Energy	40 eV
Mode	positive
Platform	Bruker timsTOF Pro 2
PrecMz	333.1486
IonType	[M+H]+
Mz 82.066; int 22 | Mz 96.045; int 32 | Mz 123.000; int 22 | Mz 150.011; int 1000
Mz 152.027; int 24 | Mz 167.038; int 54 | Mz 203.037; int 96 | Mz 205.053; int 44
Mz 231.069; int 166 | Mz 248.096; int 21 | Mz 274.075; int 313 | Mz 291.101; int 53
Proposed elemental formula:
C17H21ClN4O
SMILES:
CC(C)N1C(=O)NC2CN(Cc3ccc(Cl)cc3C#N)CCC21
